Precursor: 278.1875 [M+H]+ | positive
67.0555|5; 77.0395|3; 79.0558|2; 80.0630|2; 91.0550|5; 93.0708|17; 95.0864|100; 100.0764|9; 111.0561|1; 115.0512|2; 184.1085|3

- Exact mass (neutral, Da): 277.1790
- What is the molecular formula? C15H23N3O2
- Major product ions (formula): 100.0764 C5H10NO+, 95.0864 C7H11+, 93.0708 C7H9+, 91.0550 C7H7+, 67.0555 C5H7+
- What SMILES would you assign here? Cc1noc(C2CN(CC3=CCCCC3)CC(C)O2)n1
- Which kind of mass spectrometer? Bruker timsTOF Pro 2
- Which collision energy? 40 eV
